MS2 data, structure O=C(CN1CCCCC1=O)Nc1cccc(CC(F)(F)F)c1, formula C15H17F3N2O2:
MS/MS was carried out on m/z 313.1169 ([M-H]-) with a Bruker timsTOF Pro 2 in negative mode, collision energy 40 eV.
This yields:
98.0617 3
134.0407 6
138.0568 2
154.0480 5
174.0536 100
180.0266 15
313.1190 9
CCS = 175.4
